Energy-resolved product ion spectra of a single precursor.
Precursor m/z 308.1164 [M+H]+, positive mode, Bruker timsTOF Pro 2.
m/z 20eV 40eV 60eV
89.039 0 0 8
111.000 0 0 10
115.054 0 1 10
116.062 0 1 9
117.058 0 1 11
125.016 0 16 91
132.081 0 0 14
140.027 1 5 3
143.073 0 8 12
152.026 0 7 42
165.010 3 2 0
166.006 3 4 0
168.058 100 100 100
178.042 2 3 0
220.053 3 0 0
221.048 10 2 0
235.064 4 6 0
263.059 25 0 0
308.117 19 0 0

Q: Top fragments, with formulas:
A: 263.059 C13H12ClN2O2+, 221.048 C11H10ClN2O+, 168.058 C9H11ClN+, 152.026 C8H7ClN+, 143.073 C10H9N+, 132.081 C9H10N+, 125.016 C7H6Cl+, 117.058 C8H7N+
Q: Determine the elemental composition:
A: C15H18ClN3O2
Q: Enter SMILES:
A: Cc1cc(CNC(=O)C(c2ccc(Cl)cc2)N(C)C)no1
